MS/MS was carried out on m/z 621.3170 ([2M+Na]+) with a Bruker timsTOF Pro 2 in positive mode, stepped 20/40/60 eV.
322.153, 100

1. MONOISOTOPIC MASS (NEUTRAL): 299.1634
2. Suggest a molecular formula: C17H21N3O2
3. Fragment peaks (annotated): 322.153 C17H21N3NaO2+
